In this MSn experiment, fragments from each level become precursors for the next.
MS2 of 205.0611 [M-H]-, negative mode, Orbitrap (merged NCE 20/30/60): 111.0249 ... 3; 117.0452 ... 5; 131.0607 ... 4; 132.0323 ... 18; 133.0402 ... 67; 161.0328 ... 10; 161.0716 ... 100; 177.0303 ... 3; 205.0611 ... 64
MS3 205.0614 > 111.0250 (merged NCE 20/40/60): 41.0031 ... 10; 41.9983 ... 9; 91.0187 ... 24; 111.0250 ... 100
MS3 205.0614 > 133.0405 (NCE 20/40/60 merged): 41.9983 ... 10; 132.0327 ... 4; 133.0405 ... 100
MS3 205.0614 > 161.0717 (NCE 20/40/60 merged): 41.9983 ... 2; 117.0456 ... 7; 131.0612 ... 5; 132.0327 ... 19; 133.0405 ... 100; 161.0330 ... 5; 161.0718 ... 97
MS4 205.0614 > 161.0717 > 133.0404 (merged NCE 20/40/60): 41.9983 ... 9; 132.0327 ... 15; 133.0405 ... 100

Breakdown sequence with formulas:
C10H9N2O3- -(C3H4O2)-> C7H5N2O-
C10H9N2O3- -(CO2)-> C9H9N2O- -(C2H4)-> C7H5N2O-
FORMULA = C10H10N2O3
SMILES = CCn1c(=O)[nH]c2ccc(C(=O)O)cc21
